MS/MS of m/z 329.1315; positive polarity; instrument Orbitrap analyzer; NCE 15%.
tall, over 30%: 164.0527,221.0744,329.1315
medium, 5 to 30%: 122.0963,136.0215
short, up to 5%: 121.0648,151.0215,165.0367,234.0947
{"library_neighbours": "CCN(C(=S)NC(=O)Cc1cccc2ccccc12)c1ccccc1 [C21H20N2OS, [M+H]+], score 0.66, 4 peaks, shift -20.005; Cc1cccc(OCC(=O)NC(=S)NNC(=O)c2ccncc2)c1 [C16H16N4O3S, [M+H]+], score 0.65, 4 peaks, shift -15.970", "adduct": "[M+H]+", "candidate_formulas": "C18H20N2O2S (-1.0 ppm), C26H16 (-3.0 ppm), C12H26Cl2N4S (-4.0 ppm); 28 CHNOPSFCl formulas within 5 ppm", "formula": "C18H20N2O2S", "groups": "amide; aniline nitrogen; benzene ring", "smiles": "CCN(C(=S)NC(=O)COc1ccc(C)cc1)c1ccccc1"}
